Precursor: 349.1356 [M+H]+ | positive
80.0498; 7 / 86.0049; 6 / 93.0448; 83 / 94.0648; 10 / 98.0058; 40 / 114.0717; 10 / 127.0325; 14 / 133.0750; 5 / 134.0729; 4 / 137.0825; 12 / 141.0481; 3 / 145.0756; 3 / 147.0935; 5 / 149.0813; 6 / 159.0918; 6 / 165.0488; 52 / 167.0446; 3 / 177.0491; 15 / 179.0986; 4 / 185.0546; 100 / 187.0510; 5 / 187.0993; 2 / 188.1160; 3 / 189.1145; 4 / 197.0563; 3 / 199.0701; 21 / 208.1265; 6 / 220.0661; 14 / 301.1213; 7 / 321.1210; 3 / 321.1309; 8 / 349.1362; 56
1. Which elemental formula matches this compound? C14H17FN8S
2. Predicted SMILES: CN(CC1CC(F)CN1Cc1nccs1)c1ccc2nnnn2n1
3. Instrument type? Bruker timsTOF Pro 2
4. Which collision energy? 20 eV
5. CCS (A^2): 170.5
